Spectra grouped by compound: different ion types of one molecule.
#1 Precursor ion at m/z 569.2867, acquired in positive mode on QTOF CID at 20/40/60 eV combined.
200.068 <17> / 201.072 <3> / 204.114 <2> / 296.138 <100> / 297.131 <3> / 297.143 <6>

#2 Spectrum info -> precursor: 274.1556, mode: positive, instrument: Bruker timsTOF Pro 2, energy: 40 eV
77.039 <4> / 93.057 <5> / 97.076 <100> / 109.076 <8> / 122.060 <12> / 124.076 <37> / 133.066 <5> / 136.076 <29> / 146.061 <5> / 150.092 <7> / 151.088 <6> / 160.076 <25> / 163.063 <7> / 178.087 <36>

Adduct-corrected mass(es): 273.1487 from 569.2867 as [2M+Na]+; 273.1483 from 274.1556 as [M+H]+.
1. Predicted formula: C15H19N3O2
2. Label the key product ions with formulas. from the [2M+Na]+ precursor, 296.138 C15H19N3NaO2+; 200.068 C10H11NNaO2+
3. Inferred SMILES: COc1ccc(NC(=O)CCn2nc(C)cc2C)cc1
